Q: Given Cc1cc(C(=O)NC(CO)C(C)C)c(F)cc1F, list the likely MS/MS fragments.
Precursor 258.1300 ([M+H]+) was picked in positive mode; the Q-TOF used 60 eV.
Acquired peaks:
strong (>30%): 127.036 101.020 107.030
medium (5-30%): 155.032
weak (<5%): 77.039 81.014 77.021
